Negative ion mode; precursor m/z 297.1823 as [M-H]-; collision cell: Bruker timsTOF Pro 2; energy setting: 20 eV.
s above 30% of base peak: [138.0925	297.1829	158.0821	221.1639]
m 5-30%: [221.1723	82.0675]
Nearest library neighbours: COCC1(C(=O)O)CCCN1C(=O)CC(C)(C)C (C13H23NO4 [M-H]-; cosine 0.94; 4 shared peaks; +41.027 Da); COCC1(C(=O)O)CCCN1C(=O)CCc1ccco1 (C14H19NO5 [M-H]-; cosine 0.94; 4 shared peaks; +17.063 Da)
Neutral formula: C15H26N2O4
Major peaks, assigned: 221.1639 C13H21N2O-, 158.0821 C7H12NO3-, 138.0925 C8H12NO-, 82.0675 C5H8N-
Functional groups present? carboxylic acid, amide, methoxy, tertiary amine, piperidine, pyrrolidine
Inferred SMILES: COCC1(C(=O)O)CCCN1C(=O)CN1CCC(C)CC1
